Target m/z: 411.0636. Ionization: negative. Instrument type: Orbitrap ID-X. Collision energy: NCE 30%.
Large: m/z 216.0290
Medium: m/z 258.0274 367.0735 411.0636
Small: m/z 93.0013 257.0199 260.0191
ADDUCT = [M-H]-
NEUTRAL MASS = 412.0693
CANDIDATE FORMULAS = C16H17F5N2OS2 (+1.5 ppm), C23H12N2O6 (+3.3 ppm), C21H14F2N2O3S (+3.8 ppm); 136 CHNOPSFCl formulas within 5 ppm
FORMULA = C21H14F2N2O3S
FRAGMENTS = 367.0735 C20H13F2N2OS-, 260.0191 C13H7FNO2S-, 258.0274 C13H7FN2OS-
SMILES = O=C(Cn1c(=O)n(Cc2ccc(F)cc2)c(=O)c2sccc21)c1ccc(F)cc1
